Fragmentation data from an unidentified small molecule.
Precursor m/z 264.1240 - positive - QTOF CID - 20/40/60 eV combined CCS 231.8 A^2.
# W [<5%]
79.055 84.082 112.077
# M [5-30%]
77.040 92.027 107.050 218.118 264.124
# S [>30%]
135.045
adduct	[M+H]+
formula	C14H17NO4
smiles	COc1cccc(C(=O)N2CCC(C)(C(=O)O)C2)c1
